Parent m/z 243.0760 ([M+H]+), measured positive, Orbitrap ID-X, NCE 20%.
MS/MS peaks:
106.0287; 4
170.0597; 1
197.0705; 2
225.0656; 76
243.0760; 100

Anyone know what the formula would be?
C13H10N2O3
What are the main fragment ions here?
225.0656 C13H9N2O2+; 106.0287 C6H4NO+
Q: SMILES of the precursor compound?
O=C(O)c1cccc(NC(=O)c2cccnc2)c1
